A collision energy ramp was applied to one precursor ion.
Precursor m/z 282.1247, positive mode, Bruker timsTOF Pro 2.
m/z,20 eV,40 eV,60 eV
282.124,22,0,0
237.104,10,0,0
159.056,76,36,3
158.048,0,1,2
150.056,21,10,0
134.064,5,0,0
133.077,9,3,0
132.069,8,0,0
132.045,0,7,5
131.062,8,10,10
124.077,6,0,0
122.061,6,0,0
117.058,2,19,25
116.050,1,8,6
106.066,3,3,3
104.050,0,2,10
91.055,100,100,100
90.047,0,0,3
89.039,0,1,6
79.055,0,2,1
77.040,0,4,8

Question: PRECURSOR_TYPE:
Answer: [M+H]+
Question: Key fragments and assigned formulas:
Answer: 159.056 C9H7N2O+, 131.062 C8H7N2+, 91.055 C7H7+
Question: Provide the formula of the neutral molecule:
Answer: C16H15N3O2
Question: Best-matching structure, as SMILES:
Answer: c1ccc(Cc2noc(-c3noc4c3CCCC4)n2)cc1
